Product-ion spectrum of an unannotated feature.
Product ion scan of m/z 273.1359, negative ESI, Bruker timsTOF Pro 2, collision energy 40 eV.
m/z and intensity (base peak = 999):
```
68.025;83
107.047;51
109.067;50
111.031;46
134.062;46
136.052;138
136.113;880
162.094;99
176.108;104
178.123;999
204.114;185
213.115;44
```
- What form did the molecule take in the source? [M-H]-
- Deduce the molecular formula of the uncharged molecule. C14H18N4O2
- Connectivity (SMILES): Cc1ccc(C2CC(C)CCN2C(=O)c2c[nH]nn2)o1
